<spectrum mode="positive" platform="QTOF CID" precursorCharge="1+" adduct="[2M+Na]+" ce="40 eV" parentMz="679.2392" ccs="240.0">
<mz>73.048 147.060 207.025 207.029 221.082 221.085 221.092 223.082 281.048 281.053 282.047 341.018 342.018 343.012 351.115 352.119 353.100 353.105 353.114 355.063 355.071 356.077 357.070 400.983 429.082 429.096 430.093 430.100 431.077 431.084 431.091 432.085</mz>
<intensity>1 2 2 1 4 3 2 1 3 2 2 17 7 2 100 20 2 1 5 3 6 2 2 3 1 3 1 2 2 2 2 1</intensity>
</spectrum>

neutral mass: 328.1245
formula: C18H20N2O2S
rdbe: 10
smiles: c1(CN(C(=O)c2ccc(C(N)=O)s2)C2CC2)ccc(C)c(C)c1
